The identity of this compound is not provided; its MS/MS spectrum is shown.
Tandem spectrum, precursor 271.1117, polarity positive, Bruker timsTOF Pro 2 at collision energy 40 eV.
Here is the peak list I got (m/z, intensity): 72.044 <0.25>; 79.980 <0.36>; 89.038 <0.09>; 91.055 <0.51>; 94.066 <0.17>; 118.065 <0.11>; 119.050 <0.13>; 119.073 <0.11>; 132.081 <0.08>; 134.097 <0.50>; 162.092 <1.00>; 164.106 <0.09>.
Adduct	[M+H]+
Formula	C12H18N2O3S
Smiles	CCNS(=O)(=O)c1ccc(CC(=O)N(C)C)cc1
